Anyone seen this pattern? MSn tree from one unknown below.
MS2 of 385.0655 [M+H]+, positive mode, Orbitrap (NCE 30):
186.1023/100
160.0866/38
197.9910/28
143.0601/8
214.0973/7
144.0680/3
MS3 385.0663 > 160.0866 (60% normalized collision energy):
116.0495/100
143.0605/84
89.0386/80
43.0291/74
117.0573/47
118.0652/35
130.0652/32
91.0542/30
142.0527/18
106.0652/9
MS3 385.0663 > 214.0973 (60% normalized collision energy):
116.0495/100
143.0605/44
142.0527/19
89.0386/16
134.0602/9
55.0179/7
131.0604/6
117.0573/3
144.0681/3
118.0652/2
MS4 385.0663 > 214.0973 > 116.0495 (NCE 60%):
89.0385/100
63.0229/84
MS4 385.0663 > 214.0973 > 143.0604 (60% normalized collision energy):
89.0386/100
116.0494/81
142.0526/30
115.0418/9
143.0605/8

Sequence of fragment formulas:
C18H18BrN4O+ -(C9H8BrNO)-> C9H10N3+
C18H18BrN4O+ -(C6H6BrN)-> C12H12N3O+ -(C4H6N2O)-> C8H6N+
C18H18BrN4O+ -(C6H6BrN)-> C12H12N3O+ -(C3H5NO)-> C9H7N2+
- Formula: C18H17BrN4O
- Candidate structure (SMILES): CC(Nc1ccc(Br)cc1)C(=O)NN=Cc1c[nH]c2ccccc12
